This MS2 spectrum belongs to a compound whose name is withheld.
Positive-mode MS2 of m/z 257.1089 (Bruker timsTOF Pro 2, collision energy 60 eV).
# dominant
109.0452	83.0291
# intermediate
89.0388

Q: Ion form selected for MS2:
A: [M+H]+
Q: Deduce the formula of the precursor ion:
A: C15H14FN2O+
Q: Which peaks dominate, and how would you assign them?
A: 109.0452 C7H6F+; 89.0388 C7H5+
Q: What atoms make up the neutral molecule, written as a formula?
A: C15H13FN2O
Q: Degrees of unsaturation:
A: 10
Q: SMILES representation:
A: Cc1cc(C)n(Cc2cccc(F)c2)c(=O)c1C#N
